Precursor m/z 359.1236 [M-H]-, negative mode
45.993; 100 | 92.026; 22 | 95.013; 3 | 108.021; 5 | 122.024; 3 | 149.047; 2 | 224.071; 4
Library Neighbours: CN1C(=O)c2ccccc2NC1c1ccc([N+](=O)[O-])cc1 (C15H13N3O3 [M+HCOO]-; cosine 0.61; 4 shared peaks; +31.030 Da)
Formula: C18H20N2O6
Rdbe: 10
Class: Pyridines and derivatives / Hydropyridines
Smiles: CCOC(=O)C1=C(C)NC(C)=C(C(=O)OC)C1c1cccc([N+](=O)[O-])c1
Name: nitrendipine
Instrument: Orbitrap ID-X
Collision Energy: NCE 60
